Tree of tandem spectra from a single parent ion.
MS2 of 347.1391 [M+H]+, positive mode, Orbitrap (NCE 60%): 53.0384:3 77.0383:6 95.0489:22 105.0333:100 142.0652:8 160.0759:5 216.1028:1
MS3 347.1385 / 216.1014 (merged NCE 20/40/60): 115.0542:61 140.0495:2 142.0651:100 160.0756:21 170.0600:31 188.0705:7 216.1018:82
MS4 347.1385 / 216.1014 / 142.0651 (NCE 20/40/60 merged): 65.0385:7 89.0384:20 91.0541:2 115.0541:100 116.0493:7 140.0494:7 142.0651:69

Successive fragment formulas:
C21H19N2O3+, minus C8H5NO gives C13H14NO2+, minus C3H6O2 gives C10H8N+
FORMULA	C21H18N2O3
SMILES	CCOC(=O)CC1(C#N)c2ccccc2C=CN1C(=O)c1ccccc1
NAME	ethyl(2-benzoyl-1-cyano-1,2-dihydro-1-isoquinolinyl)acetate
